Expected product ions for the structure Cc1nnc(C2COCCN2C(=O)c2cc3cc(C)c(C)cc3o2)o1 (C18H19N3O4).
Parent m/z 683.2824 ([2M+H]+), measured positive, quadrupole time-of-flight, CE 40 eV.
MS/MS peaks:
173.061 100 = C11H9O2+ / 342.146 98 = C18H20N3O4+ / 258.113 73 = C15H16NO3+ / 257.093 10 / 168.077 4 = C7H10N3O2+ / 196.072 2 = C8H10N3O3+
CCS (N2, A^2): 253.3
